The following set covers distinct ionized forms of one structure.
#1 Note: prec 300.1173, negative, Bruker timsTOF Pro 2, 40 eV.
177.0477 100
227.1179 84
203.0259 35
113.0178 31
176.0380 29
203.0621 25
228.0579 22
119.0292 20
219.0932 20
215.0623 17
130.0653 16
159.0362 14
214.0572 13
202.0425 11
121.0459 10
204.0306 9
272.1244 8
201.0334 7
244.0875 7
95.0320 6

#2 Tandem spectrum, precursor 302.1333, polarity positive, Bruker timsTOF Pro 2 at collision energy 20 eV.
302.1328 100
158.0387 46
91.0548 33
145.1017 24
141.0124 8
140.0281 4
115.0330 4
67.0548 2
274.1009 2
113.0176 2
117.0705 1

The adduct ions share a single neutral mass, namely 301.1246 from 300.1173 as [M-H]-; 301.1260 from 302.1333 as [M+H]+.
- Predicted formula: C16H19N3OS
- Which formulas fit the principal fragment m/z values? from the [M-H]- precursor, 272.1244 C15H18N3S-, 130.0653 C9H8N-, 113.0178 C4H5N2S-
- Connectivity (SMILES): c1(C2(CNC(=O)Cc3nnc(C)s3)CCC2)ccccc1
